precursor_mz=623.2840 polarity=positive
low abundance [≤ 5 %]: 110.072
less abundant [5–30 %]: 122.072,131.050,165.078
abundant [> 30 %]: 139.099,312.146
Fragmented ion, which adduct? [2M+H]+. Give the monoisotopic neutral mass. 311.1382. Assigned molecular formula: C16H17N5O2. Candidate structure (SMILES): O=C(NCc1cc2ccccc2o1)NCc1nnc2n1CCC2. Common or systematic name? 3-[(1-benzofuran-2-yl)methyl]-1-({5H,6H,7H-pyrrolo[2,1-c][1,2,4]triazol-3-yl}methyl)urea. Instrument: Bruker timsTOF Pro 2. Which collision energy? 20/40/60 eV combined. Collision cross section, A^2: 233.2.
